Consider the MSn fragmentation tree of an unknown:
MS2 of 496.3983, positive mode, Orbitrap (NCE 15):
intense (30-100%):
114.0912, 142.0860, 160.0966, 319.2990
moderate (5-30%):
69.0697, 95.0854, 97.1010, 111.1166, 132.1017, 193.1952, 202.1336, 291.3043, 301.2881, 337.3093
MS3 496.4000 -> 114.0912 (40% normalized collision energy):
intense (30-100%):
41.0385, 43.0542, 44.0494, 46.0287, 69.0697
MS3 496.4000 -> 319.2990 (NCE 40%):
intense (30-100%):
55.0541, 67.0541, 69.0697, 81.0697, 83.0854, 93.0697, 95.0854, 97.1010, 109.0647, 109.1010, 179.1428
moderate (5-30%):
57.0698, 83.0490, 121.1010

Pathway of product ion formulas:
C29H54NO5+ -(C23H42O4)-> C6H12NO+
C29H54NO5+ -(C7H15NO4)-> C22H39O+
adduct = [M+H]+
formula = C29H53NO5
smiles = CCCCCCCCCCCC(CC1OC(=O)C1CCCCCC)OC(=O)C(CC(C)C)NC=O
name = orlistat
